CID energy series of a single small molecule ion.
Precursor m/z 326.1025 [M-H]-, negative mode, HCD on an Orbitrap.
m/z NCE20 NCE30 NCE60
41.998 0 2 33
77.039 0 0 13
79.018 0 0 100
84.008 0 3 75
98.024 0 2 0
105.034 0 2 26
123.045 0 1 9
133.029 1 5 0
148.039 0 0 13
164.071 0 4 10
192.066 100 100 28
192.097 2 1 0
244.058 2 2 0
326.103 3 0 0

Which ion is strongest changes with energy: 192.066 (C10H10NO3-) at the low end, 79.018 (C5H3O-) at the high end.
FRAGMENTS	192.066 C10H10NO3-; 148.039 C8H6NO2-; 105.034 C7H5O-; 84.008 C3H2NO2-; 79.018 C5H3O-; 77.039 C6H5-; 41.998 CNO-
FORMULA	C18H17NO5
SMILES	COc1cccc(C(=O)NCC(O)c2ccc(-c3ccco3)o2)c1
